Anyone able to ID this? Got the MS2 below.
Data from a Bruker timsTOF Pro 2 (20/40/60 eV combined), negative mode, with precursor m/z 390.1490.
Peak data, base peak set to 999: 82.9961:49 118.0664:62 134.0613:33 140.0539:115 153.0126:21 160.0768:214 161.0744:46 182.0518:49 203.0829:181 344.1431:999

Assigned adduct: [M+HCOO]-. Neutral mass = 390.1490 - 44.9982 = 345.1508 Da.
Of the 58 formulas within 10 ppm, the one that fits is C18H23N3O2S (-0.9 ppm, RDBE 9).
Product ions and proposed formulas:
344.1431 C18H22N3O2S-, loss of formic acid from the adduct (CH2O2)
203.0829 C11H11N2O2-, loss of C8H13NO2S
160.0768 C10H10NO-, loss of C9H14N2O3S
140.0539 C7H10NS-, loss of C12H14N2O4
118.0664 C8H8N-, loss of C11H16N2O4S
Product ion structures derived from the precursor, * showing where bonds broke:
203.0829 *C(=O)NC(C)c1cccc(NC(C)=O)c1
160.0768 *C(C)c1cccc(NC(C)=O)c1
140.0539 *N(CC)Cc1cccs1
It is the C18H23N3O2S compound drawn as s1cccc1CN(CC)C(=O)NC(C)c1cccc(NC(C)=O)c1.
Caveat: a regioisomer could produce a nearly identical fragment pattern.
